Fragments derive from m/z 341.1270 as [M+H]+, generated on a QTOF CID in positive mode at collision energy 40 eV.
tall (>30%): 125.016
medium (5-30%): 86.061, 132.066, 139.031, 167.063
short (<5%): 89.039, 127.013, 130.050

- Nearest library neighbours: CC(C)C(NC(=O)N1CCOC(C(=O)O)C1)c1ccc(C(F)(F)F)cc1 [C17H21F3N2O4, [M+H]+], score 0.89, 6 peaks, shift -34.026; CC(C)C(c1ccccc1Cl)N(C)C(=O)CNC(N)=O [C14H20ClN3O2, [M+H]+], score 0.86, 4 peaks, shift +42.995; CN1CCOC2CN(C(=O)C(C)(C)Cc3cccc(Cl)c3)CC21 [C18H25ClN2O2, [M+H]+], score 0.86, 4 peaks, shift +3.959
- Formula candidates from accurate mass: C16H21ClN2O4 (+2.2 ppm), C15H21N2O5P (+2.7 ppm), C21H21ClO2 (-9.7 ppm); 72 CHNOPSFCl formulas within 10 ppm
- What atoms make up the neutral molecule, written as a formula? C16H21ClN2O4
- Fragmentation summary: 167.063 C10H12Cl+, 132.066 C5H10NO3+, 125.016 C7H6Cl+, 86.061 C4H8NO+
- Functional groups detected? carboxylic acid; urea; benzene ring; morpholine; aryl chloride
- Give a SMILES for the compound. C1CN(C(=O)NC(c2ccc(Cl)cc2)C(C)C)CC(C(=O)O)O1
